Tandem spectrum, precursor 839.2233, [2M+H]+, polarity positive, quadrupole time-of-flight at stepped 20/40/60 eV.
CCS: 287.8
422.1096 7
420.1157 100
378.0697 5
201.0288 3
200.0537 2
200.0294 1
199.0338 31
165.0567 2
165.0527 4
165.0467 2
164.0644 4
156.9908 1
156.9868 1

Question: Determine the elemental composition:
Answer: C20H22ClN3O3S
Question: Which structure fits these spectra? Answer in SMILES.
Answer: COc1cccc(-c2nnc(NCc3c(Cl)cccc3SC(C)C)o2)c1OC
